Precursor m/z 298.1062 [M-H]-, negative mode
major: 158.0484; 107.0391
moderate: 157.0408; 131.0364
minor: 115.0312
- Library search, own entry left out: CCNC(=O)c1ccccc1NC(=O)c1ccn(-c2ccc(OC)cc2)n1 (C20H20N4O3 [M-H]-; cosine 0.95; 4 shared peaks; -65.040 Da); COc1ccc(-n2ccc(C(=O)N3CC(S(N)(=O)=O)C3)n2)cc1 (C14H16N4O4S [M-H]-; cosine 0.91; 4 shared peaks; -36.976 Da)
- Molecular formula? C13H13N7O2
- Anyone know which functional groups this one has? amide; methoxy; benzene ring; pyrazole
- Deduced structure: n1c(C(=O)NCc2nnn[nH]2)ccn1-c1ccc(OC)cc1
- Instrument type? Bruker timsTOF Pro 2
- Collision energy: 60 eV
- CCS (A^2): 183.2
